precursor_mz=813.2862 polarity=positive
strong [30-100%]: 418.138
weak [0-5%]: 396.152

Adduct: [2M+Na]+
Formula: C21H21N3O5
Fragments: 418.138 C21H21N3NaO5+
Instrument: Bruker timsTOF Pro 2
Collision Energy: 20 eV
Ccs: 274.7
